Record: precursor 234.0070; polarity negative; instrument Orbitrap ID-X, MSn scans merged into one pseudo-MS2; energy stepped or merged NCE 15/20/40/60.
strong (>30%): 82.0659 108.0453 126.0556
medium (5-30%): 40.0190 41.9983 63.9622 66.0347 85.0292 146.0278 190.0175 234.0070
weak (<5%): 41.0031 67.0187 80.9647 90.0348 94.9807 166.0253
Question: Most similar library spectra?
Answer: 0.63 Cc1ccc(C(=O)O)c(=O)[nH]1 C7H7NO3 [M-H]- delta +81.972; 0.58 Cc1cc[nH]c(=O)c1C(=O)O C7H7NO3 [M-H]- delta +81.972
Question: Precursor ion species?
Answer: [M-H]-
Question: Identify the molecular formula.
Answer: C7H9NO6S
Question: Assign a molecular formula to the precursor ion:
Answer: C7H8NO6S-
Question: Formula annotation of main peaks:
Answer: 126.0556 C6H8NO2-; 108.0453 C6H6NO-; 82.0659 C5H8N-; 66.0347 C4H4N-; 63.9622 O2S-
Question: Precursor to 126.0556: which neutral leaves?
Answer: CO4S
Question: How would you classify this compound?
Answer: Amino acids, peptides, and analogues
Question: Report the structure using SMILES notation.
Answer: S1(=O)(=O)CC(N)(C(=O)O)C2C(C(=O)O)C21
